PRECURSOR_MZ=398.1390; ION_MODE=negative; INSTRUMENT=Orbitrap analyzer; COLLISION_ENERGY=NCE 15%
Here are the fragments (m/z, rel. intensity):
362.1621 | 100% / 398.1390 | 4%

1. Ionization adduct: [M+Cl]-
2. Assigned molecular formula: C20H21N5O2
3. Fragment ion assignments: 362.1621 C20H20N5O2-
4. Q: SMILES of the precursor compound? CC(C)(C)c1cc(C(=O)Nc2cccc(C(=O)Nc3ccncc3)c2)n[nH]1
